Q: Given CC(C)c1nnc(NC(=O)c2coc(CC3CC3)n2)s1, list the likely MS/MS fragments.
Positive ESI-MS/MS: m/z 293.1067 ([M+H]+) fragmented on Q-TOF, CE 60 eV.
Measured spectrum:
77.040 / 9.4, 83.037 / 17.2, 84.987 / 16.0, 85.970 / 14.6
93.058 / 24.1, 94.066 / 11.6, 100.981 / 18.5, 122.060 / 14.2
127.033 / 18.0, 127.992 / 43.7, 129.036 / 14.5, 144.059 / 28.5
150.055 / 14.4, 154.008 / 54.2, 155.015 / 79.8, 170.039 / 100.0
CCS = 171.8
